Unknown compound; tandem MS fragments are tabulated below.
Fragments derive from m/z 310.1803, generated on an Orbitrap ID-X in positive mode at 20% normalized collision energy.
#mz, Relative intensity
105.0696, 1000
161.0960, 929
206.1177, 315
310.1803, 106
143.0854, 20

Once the [M+H]+ adduct is accounted for, M = 310.1803 - 1.0073 = 309.1730 Da.
Of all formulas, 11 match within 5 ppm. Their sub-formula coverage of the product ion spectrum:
C20H23NO2 +0.5 ppm, 100%
C13H23N7S -1.8 ppm, 59%
C17H24FNO3 -3.2 ppm, 100%
C15H24ClN5 +3.2 ppm, 86%
Fragment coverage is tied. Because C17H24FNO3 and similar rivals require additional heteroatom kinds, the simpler C20H23NO2 is chosen (+0.5 ppm; RDBE 10).
Product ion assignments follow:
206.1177 C12H16NO2+, loss of C8H8
161.0960 C11H13O+, loss of C9H11NO
105.0696 C8H9+, loss of C12H15NO2
This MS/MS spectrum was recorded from CC(NC(=O)C1(c2ccccc2)CCOCC1)c1ccccc1, which has the formula C20H23NO2.
